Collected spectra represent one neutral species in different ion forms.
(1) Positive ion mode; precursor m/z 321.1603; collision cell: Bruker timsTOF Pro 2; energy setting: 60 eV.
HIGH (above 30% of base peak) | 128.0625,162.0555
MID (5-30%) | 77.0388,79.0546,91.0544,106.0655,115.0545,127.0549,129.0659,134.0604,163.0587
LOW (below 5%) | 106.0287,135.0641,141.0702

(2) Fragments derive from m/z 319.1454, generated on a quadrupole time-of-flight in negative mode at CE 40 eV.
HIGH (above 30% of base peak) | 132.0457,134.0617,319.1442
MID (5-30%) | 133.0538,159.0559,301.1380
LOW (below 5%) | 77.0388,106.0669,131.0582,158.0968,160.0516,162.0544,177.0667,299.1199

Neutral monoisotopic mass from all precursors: 320.1530 from 321.1603 as [M+H]+; 320.1527 from 319.1454 as [M-H]-.
formula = C20H20N2O2
fragments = from the [M-H]- precursor, 301.1380 C20H17N2O-, 159.0559 C9H7N2O-, 134.0617 C8H8NO-, 133.0538 C8H7NO-, 132.0457 C8H6NO-
smiles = C1=C(c2ccccc2)CCN(C(=O)c2cc3c([nH]c2=O)CCC3)C1
